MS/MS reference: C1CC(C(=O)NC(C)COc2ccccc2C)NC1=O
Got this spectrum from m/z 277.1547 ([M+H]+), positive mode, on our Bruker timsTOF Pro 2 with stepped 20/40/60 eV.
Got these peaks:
84.0446 / 0.402 "C4H6NO+"
86.0602 / 0.690 "C4H8NO+"
91.0545 / 0.062 "C7H7+"
107.0497 / 0.021 "C7H7O+"
121.0656 / 0.038 "C8H9O+"
141.1026 / 0.035 "C7H13N2O+"
149.0962 / 0.023 "C10H13O+"
166.1233 / 0.157 "C10H16NO+"
169.0979 / 1.000 "C8H13N2O2+"
277.1555 / 0.081 "C15H21N2O3+"
